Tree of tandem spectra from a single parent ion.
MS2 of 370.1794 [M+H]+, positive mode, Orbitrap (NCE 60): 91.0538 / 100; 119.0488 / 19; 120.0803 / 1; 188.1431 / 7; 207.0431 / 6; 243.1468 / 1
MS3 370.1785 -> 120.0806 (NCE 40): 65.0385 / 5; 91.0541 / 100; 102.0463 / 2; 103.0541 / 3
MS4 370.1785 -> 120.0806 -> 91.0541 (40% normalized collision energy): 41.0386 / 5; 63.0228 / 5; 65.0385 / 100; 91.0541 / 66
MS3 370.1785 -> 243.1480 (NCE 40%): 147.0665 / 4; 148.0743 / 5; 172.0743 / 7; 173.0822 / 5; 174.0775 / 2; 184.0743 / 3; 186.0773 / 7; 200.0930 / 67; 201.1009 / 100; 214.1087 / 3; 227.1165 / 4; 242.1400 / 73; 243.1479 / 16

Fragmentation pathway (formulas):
C20H25ClN5+ -(C12H15ClN4)-> C8H10N+ -(CH3N)-> C7H7+
C20H25ClN5+ -(C7H8Cl)-> C13H17N5+
Q: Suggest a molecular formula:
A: C20H24ClN5
Q: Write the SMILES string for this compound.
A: C1CC(C)C(N(C)c2nc(Cl)nc3[nH]ccc23)CN1Cc1ccccc1
